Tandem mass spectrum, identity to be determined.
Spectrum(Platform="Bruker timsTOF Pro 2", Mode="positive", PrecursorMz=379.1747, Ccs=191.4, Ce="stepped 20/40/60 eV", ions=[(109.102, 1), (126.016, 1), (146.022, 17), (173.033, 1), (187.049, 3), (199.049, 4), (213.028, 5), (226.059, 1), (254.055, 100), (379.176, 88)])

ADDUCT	[M+H]+
NEUTRAL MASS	378.1667
PRECURSOR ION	C19H22F3N4O+
FORMULA	C19H21F3N4O
GROUPS	amide, pyridine, pyrrolidine, pyrazole, trifluoromethyl
SMILES	Cc1c(C(=O)N2CC3(CCC3)CC2C)cnn1-c1ccc(C(F)(F)F)cn1
